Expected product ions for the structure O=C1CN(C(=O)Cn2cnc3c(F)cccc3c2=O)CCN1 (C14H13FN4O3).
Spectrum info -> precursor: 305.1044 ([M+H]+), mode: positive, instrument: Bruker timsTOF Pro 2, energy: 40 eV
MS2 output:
# mz	I	annotation
177.0467	100	C9H6FN2O+
147.0360	84	C8H4FN2+
85.0762	10	C4H9N2+
113.0712	4	C5H9N2O+
205.0413	3	C10H6FN2O2+
150.0358	3
120.0246	2
Ion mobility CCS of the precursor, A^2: 170.4
